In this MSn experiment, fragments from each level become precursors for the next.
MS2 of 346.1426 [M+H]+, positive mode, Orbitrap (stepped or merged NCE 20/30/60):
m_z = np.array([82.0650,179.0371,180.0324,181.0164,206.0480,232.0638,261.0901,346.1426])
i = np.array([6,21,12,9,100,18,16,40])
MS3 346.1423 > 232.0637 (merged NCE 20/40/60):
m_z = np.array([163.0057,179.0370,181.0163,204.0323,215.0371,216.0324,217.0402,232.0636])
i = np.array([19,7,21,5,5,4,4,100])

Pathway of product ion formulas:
C17H21ClN5O+ -(C5H10N2O)-> C12H11ClN3+
Molecular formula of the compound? C17H20ClN5O. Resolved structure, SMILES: O=C(CN1CCN(c2ccc3cc(Cl)cnc3n2)CC1)NC1CC1.
